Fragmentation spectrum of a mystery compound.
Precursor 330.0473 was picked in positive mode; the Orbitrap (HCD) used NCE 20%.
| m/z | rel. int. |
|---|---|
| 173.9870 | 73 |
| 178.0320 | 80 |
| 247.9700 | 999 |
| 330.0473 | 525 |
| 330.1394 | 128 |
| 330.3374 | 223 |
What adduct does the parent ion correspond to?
[M+H]+
Molecular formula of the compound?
C15H17Cl2NOS
Structure, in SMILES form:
O=C1CSC(c2cccc(Cl)c2Cl)N1C1CCCCC1
